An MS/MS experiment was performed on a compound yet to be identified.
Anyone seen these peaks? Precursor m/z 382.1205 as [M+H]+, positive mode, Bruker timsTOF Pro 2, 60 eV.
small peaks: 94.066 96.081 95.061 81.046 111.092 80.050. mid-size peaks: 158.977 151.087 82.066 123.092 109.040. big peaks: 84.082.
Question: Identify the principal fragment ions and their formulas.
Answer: 158.977 C7H5Cl2+, 84.082 C5H10N+, 82.066 C5H8N+
Question: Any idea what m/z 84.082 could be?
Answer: C5H10N+
Question: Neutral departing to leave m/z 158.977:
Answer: C10H17N5O
Question: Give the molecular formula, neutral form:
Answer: C17H21Cl2N5O
Question: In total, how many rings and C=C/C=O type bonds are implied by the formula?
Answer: 9
Question: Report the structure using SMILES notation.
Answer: CC(Cc1c(Cl)cccc1Cl)NC(=O)c1cn(CC2CCCN2)nn1
